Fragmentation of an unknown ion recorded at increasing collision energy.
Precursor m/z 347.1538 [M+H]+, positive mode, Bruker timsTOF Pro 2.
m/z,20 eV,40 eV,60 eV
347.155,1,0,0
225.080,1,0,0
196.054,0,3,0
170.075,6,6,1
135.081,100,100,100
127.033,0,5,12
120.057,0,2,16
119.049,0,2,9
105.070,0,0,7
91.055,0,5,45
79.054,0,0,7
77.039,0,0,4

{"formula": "C17H22N4O2S", "name": "N-[(4-methoxy-3-methylphenyl)methyl]-4-(1,3-thiazol-2-yl)piperazine-1-carboxamide", "smiles": "COc1ccc(CNC(=O)N2CCN(c3nccs3)CC2)cc1C"}
